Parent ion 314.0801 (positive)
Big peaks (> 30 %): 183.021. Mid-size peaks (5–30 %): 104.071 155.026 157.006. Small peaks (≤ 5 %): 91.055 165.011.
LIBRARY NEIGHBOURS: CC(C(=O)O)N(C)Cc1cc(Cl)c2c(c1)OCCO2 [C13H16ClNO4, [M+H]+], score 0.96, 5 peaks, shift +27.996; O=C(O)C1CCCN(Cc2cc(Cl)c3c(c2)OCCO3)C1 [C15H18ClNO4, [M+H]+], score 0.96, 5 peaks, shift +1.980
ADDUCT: [M+H]+
FORMULA: C14H16ClNO5
RDBE: 7
GROUPS: carboxylic acid, amide, benzene ring, aryl chloride
SMILES: O=C(O)C(C)(C)NC(=O)Cc1cc(Cl)c2c(c1)OCCO2
INSTRUMENT: Bruker timsTOF Pro 2
COLLISION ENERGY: 40 eV
CCS: 170.1
